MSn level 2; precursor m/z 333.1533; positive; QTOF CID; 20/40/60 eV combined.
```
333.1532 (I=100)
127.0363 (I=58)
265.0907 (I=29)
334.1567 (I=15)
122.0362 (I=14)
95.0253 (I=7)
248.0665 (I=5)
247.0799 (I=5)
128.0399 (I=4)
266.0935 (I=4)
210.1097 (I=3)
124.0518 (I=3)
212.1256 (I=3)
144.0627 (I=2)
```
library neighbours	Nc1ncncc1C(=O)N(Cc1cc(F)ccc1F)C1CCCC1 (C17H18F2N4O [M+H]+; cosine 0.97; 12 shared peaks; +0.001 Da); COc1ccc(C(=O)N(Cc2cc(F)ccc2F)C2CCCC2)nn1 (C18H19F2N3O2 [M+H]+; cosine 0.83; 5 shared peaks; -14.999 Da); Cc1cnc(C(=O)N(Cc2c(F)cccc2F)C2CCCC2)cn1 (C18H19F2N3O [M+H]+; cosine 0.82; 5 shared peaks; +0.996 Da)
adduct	[M+H]+
formula	C17H18F2N4O
smiles	Nc1ncncc1C(=O)N(Cc1c(F)cccc1F)C1CCCC1
